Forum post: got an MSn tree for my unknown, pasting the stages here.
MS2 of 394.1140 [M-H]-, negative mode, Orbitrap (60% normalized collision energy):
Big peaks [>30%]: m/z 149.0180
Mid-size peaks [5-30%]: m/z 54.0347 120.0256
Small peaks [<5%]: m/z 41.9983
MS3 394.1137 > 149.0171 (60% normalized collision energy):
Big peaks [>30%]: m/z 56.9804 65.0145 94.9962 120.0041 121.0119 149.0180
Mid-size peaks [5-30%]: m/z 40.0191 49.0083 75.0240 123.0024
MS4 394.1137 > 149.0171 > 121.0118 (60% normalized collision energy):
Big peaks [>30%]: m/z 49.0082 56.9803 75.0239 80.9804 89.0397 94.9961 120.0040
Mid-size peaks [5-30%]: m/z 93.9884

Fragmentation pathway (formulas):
C20H17FN5OS- -(C13H12FN3O)-> C7H5N2S- -(N2)-> C7H5S-
formula: C20H18FN5OS
smiles: Cn1nc(-c2ccc(F)cc2)cc1C(=O)NCCn1ccc(-c2ccsc2)n1
